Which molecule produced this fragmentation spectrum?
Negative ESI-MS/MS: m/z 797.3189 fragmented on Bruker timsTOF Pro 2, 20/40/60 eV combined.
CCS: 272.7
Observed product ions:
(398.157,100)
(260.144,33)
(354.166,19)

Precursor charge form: [2M-H]-
What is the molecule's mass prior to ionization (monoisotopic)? 399.1628
Proposed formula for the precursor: C36H51F2N6O8S2-
Main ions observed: 354.166 C17H25FN3O2S-
What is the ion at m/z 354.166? C17H25FN3O2S-
What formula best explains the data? C18H26FN3O4S
Q: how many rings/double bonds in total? 7
What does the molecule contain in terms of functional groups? carboxylic acid, tertiary amine, sulfonamide, benzene ring, piperidine, piperazine, aryl fluoride
Which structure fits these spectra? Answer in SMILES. CN1CCCCC1CN1CCN(S(=O)(=O)c2cc(F)cc(C(=O)O)c2)CC1
